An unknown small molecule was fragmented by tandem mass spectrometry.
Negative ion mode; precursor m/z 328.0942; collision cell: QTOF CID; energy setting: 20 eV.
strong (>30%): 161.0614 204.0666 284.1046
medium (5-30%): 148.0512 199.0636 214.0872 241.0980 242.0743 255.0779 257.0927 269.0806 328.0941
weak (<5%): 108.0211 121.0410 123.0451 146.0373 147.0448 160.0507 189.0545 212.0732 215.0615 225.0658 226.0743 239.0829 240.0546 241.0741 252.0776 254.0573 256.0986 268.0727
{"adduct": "[M-H]-", "formula": "C16H15N3O5", "name": "2-[3-(8-methoxy-2H-chromene-3-amido)-1H-pyrazol-1-yl]acetic acid", "smiles": "c1cn(CC(=O)O)nc1NC(=O)C1=Cc2cccc(OC)c2OC1"}
